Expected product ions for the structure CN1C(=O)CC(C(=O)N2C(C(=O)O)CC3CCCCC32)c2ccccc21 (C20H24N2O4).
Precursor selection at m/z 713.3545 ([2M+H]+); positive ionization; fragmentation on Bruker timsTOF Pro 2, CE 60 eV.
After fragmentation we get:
peak_mz: 117.0575 124.1126 160.0762 170.1182 205.0991 311.1750 357.1810
Rel. Int.: 0.02 0.67 1.00 0.44 0.06 0.41 0.31
ion: [C8H7N+] [C8H14N+] [C10H10NO+] [C9H16NO2+] [C11H13N2O2+] [C19H23N2O2+] [C20H25N2O4+]
Ion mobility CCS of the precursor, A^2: 261.7
